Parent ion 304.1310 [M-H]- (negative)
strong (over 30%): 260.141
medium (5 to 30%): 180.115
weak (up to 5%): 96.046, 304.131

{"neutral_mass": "305.1376", "candidate_formulas": "C8H16F5N7 (-1.5 ppm), C15H19N3O4 (+2.4 ppm), C13H21F2N3OS (+3.1 ppm), C10H20ClN7O2 (+5.2 ppm); 26 CHNOPSFCl formulas within 10 ppm", "formula": "C15H19N3O4", "fragments": "260.141 C14H18N3O2-; 180.115 C9H14N3O-; 96.046 C5H6NO-", "smiles": "Cc1nn(C)c(C)c1C(C)C(=O)NCc1ccc(C(=O)O)o1", "instrument": "Bruker timsTOF Pro 2", "collision_energy": "20 eV", "ccs": "172.6"}
